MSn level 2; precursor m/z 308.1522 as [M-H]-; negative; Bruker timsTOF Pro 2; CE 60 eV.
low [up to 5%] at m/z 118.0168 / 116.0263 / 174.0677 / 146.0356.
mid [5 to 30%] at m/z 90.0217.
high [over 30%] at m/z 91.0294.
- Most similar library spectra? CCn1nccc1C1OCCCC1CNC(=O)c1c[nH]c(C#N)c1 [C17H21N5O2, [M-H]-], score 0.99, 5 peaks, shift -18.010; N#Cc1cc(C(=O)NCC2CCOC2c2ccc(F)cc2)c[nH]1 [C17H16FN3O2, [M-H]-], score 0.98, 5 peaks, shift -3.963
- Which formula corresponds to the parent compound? C17H19N5O
- Parent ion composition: C17H18N5O-
- Fragment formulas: 116.0263 C6H2N3-, 91.0294 C5H3N2-, 90.0217 C5H2N2-
- Lost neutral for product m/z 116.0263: C11H16N2O
- Connectivity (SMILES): CN1CCC(CNC(=O)c2c[nH]c(C#N)c2)C1c1cccnc1
- Library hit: 5-cyano-N-{[(2R,3S)-1-methyl-2-(pyridin-3-yl)pyrrolidin-3-yl]methyl}-1H-pyrrole-3-carboxamide
